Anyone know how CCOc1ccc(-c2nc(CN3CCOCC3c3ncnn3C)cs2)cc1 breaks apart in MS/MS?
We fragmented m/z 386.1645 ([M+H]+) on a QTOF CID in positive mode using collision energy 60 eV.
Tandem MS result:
148.076;100 218.064;79[C12H12NOS+] 70.995;48 120.045;37 190.033;30[C10H8NOS+] 163.022;20 220.060;6 191.053;5 137.007;3 192.051;3 165.038;2 204.048;2[C11H10NOS+] 192.029;2 246.058;2[C13H12NO2S+] 146.061;2
Collision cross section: 193.0
